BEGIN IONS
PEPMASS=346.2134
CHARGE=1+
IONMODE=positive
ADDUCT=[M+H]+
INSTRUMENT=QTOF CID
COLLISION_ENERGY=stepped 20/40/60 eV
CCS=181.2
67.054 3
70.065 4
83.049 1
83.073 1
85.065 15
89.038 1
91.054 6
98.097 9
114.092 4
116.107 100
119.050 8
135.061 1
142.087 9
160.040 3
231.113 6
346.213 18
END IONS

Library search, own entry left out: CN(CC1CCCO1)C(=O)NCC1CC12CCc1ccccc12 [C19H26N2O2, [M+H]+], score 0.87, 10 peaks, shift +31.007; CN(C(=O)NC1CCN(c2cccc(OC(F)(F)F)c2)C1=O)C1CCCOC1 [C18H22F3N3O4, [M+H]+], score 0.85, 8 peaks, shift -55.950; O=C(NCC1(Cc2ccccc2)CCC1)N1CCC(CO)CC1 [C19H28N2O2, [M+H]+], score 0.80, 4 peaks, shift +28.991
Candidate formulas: C19H27N3O3 (+2.6 ppm), C9H28FN9O2S (-2.7 ppm), C17H26F3N3O (+9.6 ppm); 27 CHNOPSFCl formulas within 10 ppm
Which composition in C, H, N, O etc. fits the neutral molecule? C19H27N3O3
Determine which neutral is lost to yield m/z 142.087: C12H16N2O
Signature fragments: 91.054 = benzyl/tropylium, 70.065 = pyrrolinium (proline/pyrrolidine immonium)
Functional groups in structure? amide, urea, benzene ring, pyrrolidine
Proposed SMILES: C1COC(CN(C)C(=O)NCc2cccc(C(=O)N3CCCC3)c2)C1
